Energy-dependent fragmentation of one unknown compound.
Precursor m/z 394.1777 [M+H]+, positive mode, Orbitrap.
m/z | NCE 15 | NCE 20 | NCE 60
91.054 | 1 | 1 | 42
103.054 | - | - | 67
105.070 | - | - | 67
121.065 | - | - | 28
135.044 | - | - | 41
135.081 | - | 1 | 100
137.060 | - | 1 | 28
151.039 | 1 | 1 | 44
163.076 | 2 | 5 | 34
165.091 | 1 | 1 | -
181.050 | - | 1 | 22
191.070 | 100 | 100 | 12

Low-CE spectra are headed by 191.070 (C11H11O3+); high-CE spectra are headed by 135.081 (C9H11O+).
fragments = 191.070 C11H11O3+, 163.076 C10H11O2+, 151.039 C8H7O3+, 137.060 C8H9O2+, 135.081 C9H11O+, 135.044 C8H7O2+, 121.065 C8H9O+, 105.070 C8H9+
formula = C22H23N3O4
smiles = C=CCOc1cc(OC)ccc1C(=O)NC(C)c1nc(Cc2ccccc2)no1
